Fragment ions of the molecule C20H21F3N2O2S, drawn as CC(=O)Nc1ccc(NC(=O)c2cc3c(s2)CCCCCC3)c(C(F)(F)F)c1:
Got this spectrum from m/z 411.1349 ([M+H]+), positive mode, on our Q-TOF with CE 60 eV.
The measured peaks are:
m/z 79.0544 <2>, 91.0545 <4>, 97.0108 <5> "C5H5S+", 111.0264 <2> "C6H7S+", 117.0696 <2>, 123.0266 <4> "C7H7S+", 125.0060 <9> "C6H5OS+", 131.0857 <4>, 137.0059 <3> "C7H5OS+", 151.0576 <2> "C9H11S+", 155.0416 <4> "C7H5F2N2+", 183.0368 <8> "C8H5F2N2O+", 193.0686 <100> "C11H13OS+", 195.0660 <6>
